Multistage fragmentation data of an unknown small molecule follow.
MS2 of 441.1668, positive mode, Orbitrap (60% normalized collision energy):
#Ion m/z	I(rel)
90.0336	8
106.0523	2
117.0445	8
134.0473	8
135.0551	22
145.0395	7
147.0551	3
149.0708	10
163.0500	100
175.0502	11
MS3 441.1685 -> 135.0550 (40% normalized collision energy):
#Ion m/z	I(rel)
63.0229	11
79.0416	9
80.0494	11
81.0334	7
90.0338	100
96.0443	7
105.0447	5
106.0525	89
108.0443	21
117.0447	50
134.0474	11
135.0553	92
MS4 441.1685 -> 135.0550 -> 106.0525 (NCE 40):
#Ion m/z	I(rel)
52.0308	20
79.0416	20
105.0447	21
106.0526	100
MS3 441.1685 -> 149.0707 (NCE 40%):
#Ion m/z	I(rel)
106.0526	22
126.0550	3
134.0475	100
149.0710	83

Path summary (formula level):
C24H21N6O3+ -(C17H14N4O2)-> C7H7N2O+ -(CHO)-> C6H6N2+
C24H21N6O3+ -(C16H12N4O2)-> C8H9N2O+
1. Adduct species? [M+H]+
2. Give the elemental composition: C24H20N6O3
3. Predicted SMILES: COc1ccn2c(C(=O)Nc3ccc(NC(=O)c4cc5ccccn5n4)cc3C)cnc2c1
